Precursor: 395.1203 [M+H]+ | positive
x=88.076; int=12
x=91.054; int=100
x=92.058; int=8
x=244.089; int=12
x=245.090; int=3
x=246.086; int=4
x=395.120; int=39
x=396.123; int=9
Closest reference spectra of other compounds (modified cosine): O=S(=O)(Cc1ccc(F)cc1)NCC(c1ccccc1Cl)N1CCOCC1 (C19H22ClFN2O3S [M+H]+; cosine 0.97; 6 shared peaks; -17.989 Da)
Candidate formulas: C9H19Cl2F3N10 (+1.8 ppm), C19H23ClN2O3S (+3.1 ppm), C11H20FN8O3PS (+7.5 ppm), C10H16F2N10O3S (+8.8 ppm); 185 CHNOPSFCl formulas within 10 ppm
Neutral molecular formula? C19H23ClN2O3S
Major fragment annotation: 91.054 C7H7+, 88.076 C4H10NO+
Seeing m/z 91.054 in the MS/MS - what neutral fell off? C12H17ClN2O3S
List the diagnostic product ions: 91.054 = benzyl/tropylium
Determine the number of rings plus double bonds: 9
List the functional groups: tertiary amine; sulfonamide; benzene ring; morpholine; aryl chloride
Which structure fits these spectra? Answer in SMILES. O=S(=O)(Cc1ccccc1)NCC(c1ccccc1Cl)N1CCOCC1
Which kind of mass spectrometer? Bruker timsTOF Pro 2
Energy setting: stepped 20/40/60 eV
Collision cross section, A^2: 184.0
